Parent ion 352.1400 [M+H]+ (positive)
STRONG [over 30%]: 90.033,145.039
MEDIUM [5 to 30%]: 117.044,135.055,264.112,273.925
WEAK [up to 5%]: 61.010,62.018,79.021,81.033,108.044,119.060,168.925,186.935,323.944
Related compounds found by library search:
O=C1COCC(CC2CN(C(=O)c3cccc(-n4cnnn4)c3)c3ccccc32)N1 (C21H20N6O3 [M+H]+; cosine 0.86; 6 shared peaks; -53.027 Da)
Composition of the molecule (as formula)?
C18H17N5O3
Fragment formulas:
90.033 C6H4N+
Assigned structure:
COC(=O)C(Cc1ccccc1)NC(=O)c1cccc(-n2cnnn2)c1
Instrument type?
Orbitrap ID-X
Collision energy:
merged NCE 15/20/60
